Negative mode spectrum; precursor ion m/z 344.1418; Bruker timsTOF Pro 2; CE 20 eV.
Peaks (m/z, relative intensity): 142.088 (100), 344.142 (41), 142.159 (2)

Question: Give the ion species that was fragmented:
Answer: [M-H]-
Question: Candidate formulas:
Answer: C18H20FN3O3 (+0.6 ppm), C12H26Cl2FN5O (-2.2 ppm), C15H27ClF3NS (-4.1 ppm), C10H19N9O5 (-5.3 ppm), C11H23N9S2 (-7.8 ppm); 58 CHNOPSFCl formulas within 10 ppm
Question: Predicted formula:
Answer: C18H20FN3O3
Question: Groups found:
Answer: carboxylic acid, amide, benzene ring, pyrazole, aryl fluoride
Question: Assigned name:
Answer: 1-{2-[1-(4-fluorophenyl)-1H-pyrazol-3-yl]acetamido}cyclohexane-1-carboxylic acid
Question: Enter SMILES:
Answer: O=C(Cc1ccn(-c2ccc(F)cc2)n1)NC1(C(=O)O)CCCCC1
